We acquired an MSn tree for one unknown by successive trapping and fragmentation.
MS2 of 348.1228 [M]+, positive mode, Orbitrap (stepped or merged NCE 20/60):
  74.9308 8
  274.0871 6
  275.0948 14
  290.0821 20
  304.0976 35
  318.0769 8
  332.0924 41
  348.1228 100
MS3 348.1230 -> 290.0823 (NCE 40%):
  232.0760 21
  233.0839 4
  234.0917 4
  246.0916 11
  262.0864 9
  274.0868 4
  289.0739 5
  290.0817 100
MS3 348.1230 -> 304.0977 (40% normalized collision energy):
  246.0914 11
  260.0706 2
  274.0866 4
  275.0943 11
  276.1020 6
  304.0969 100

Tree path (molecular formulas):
C21H18NO4+ -(C3H6O)-> C18H12NO3+
C21H18NO4+ -(C2H4O)-> C19H14NO3+
{"formula": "C21H18NO4+", "np_class": "Alkaloids; Tyrosine alkaloids; Isoquinoline alkaloids", "name": "Nitidine", "smiles": "COc1cc2c[n+](C)c3c4cc5c(cc4ccc3c2cc1OC)OCO5"}
